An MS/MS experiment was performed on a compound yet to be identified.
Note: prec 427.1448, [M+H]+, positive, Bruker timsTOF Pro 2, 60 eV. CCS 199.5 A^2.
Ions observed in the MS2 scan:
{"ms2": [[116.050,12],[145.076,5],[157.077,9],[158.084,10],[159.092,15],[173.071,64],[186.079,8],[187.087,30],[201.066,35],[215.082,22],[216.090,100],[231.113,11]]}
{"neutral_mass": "426.1362", "precursor_ion": "C21H23N4O4S+", "fragments": "231.113 C13H15N2O2+, 216.090 C12H12N2O2+, 215.082 C12H11N2O2+, 187.087 C11H11N2O+, 116.050 C8H6N+", "formula": "C21H22N4O4S", "groups": "methoxy, nitrile, sulfonamide, benzene ring, imidazole", "smiles": "COc1cc(OC)cc(C(NS(=O)(=O)Cc2ccc(C#N)cc2)c2nccn2C)c1"}
